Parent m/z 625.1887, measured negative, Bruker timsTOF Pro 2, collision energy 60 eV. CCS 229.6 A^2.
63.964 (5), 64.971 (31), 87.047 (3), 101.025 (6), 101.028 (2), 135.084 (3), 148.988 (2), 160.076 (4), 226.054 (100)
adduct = [2M-H]-
neutral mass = 313.0984
formula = C14H19NO5S
fragments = 226.054 C10H12NO3S-, 64.971 HO2S-, 63.964 O2S-
smiles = COc1ccc2c(c1)CN(S(=O)(=O)CCCC(=O)O)CC2
